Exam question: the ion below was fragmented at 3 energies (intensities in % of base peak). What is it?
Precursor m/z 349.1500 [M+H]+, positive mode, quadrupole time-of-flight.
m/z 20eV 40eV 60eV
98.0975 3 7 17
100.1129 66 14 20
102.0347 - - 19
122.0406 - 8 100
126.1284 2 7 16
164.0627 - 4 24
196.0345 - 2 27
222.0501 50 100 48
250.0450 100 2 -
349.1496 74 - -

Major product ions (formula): 250.0450 C11H9FN3OS+, 222.0501 C10H9FN3S+, 196.0345 C8H7FN3S+, 164.0627 C8H7FN3+, 126.1284 C8H16N+, 100.1129 C6H14N+, 98.0975 C6H12N+. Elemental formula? C17H21FN4OS. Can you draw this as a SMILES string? CC1CCN(C(=O)C(C)Sc2nc(-c3ccccc3F)n[nH]2)CC1.
